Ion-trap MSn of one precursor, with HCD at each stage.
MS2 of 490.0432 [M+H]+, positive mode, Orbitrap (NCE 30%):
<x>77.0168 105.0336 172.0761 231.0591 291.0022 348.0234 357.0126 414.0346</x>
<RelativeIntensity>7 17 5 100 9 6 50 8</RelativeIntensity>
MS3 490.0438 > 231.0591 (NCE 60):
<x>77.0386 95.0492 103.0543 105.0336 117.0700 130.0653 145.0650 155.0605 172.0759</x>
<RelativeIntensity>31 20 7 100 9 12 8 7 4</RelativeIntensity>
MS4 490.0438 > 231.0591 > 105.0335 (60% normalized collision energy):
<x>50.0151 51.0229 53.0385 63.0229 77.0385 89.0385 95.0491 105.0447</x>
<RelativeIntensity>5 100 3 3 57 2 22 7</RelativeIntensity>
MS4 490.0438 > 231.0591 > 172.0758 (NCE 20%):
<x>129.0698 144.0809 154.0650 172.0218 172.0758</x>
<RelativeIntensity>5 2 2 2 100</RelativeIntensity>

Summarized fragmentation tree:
C21H21BrN3O4S+ -(C9H10BrNO3)-> C12H11N2OS+ -(CHNS)-> C11H10NO+
1. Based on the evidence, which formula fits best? C21H20BrN3O4S
2. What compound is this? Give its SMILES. COc1cc(C2NC(=S)NC(c3ccccc3)=C2C(C)=O)cc(Br)c1OCC(N)=O
